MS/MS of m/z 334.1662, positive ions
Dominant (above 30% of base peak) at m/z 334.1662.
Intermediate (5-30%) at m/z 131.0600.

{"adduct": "[M+H]+", "formula": "C19H19N5O", "precursor_ion": "C19H20N5O+", "groups": "tertiary amine, benzene ring, pyridine, piperazine, imidazole", "smiles": "c1ccc2oc(N3CCN(Cc4cn5ccccc5n4)CC3)nc2c1", "instrument": "Orbitrap ID-X", "collision_energy": "NCE 15%"}
